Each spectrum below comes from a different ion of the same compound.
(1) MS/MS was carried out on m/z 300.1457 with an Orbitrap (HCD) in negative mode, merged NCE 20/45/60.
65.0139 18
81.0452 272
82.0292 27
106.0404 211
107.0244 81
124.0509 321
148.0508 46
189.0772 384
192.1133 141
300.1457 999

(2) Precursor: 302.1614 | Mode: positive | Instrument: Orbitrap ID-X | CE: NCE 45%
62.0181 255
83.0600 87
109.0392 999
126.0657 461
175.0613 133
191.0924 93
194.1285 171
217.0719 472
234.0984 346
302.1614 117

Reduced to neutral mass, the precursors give 301.1530 from 300.1457 as [M-H]-; 301.1541 from 302.1614 as [M+H]+.
{"formula": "C15H19N5O2", "fragments": "from the [M+H]+ precursor, 234.0984 C10H12N5O2+, 217.0719 C10H9N4O2+, 194.1285 C10H16N3O+, 126.0657 C5H8N3O+, 109.0392 C5H5N2O+", "smiles": "Cc1cc(=O)nc(-n2ncc(C(=O)NC3CCCC3)c2C)[nH]1"}
